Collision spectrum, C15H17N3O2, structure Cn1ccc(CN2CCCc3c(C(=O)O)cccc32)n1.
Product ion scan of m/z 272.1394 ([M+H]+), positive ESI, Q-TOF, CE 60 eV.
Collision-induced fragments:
68.050 3 C4H6N+
95.061 100 C5H7N2+
115.055 2 C9H7+
117.058 3 C8H7N+
130.066 7 C9H8N+
132.081 2 C9H10N+
143.073 3 C10H9N+
144.081 3 C10H10N+
157.078 3
167.071 2
169.076 5 C11H9N2+
183.092 3 C12H11N2+
210.103 4 C13H12N3+
